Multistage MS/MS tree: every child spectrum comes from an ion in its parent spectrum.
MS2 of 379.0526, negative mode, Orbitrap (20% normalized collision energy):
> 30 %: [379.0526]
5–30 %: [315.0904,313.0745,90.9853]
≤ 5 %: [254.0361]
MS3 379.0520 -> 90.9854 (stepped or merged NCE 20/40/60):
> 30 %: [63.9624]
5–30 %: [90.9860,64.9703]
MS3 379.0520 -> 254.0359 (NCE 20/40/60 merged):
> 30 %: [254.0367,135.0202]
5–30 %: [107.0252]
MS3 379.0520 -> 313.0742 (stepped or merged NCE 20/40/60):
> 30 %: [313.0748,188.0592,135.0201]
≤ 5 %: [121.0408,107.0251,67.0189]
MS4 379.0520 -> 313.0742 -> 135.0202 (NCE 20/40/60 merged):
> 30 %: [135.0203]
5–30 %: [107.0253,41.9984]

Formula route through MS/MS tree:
C17H16ClN2O4S- -(C15H13ClN2O2)-> C2H3O2S-
C17H16ClN2O4S- -(H2O2S)-> C17H14ClN2O2- -(C11H11Cl)-> C6H3N2O2-
What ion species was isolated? [M-H]-
Best-fit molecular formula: C17H17ClN2O4S
Deduced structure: O=C(Nc1ccc(=O)n(Cc2ccccc2Cl)c1)C1CCS(=O)(=O)C1
